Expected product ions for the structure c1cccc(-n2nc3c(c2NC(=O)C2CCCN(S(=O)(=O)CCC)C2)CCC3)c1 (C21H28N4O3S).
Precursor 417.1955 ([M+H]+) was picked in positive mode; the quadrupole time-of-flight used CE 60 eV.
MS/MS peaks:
80.0499 9 C5H6N+
82.0655 8 C5H8N+
84.0811 66 C5H10N+
92.0498 10 C6H6N+
130.0655 9
132.0685 100
136.0429 10 C4H10NO2S+
143.0734 20
145.0770 9
156.0797 14
157.0786 8
158.0867 8
166.0657 9 C12H8N+
173.1076 16
182.0835 11
183.0922 63 C12H11N2+
198.1035 17 C12H12N3+
199.1090 9
200.1187 72 C12H14N3+
226.0980 16 C13H12N3O+
